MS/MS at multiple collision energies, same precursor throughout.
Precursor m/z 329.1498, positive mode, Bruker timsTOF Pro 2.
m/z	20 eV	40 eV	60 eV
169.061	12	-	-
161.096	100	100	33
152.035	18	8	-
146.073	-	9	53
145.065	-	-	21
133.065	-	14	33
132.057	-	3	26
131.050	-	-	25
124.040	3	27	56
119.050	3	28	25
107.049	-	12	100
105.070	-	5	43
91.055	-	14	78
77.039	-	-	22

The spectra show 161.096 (C11H13O+) as the strongest signal at low energy, with 107.049 (C7H7O+) taking its place at high energy.
Question: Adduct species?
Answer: [M+H]+
Question: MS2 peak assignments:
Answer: 169.061 C7H9N2O3+, 161.096 C11H13O+, 152.035 C7H6NO3+, 146.073 C10H10O+, 145.065 C10H9O+, 133.065 C9H9O+, 132.057 C9H8O+, 131.050 C9H7O+
Question: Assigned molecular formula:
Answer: C18H20N2O4
Question: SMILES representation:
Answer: N(C(=O)c1ccoc1CC(N)=O)C1CC(C)(C)Oc2ccccc21
